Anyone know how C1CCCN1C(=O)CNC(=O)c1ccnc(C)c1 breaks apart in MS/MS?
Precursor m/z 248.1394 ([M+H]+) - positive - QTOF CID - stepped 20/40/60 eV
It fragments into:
over 30%: 149.072 [C8H9N2O+], 93.058 [C6H7N+]
5 to 30%: 177.066 [C9H9N2O2+], 248.140 [C13H18N3O2+]
up to 5%: 121.053 [C7H7NO+], 92.050 [C6H6N+]
Collision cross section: 165.5
